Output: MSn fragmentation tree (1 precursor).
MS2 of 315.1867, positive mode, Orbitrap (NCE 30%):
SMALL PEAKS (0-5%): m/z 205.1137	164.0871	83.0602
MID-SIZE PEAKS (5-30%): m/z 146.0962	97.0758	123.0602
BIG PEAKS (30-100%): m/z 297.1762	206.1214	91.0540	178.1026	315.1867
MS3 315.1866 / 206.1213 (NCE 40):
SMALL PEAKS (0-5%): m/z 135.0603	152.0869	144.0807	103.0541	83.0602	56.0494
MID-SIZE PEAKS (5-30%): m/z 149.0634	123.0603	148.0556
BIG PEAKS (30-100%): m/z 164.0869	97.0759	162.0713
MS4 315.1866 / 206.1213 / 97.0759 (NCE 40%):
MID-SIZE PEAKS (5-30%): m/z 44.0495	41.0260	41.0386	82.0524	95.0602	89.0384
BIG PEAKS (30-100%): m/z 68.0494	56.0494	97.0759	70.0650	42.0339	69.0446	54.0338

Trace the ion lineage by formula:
C19H24FN2O+, minus C7H9O gives C12H15FN2+, minus C7H6F gives C5H9N2+
Adduct	[M+H]+
Formula	C19H23FN2O
Name	2-(4-benzyl-1-piperazinyl)-1-(4-fluorophenyl)ethanol
Smiles	c1cc(C(O)CN2CCN(Cc3ccccc3)CC2)ccc1F
